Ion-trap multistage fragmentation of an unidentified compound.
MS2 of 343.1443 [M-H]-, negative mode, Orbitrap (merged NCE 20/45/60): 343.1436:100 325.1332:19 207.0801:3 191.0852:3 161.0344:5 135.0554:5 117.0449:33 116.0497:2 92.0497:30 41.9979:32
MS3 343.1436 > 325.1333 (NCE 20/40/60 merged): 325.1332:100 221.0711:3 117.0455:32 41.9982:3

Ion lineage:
C22H19N2O2- -(H2O)-> C22H17N2O-
1. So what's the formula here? C22H20N2O2
2. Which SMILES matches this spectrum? NC(=O)c1ccccc1NC(=O)c1ccccc1CCc1ccccc1
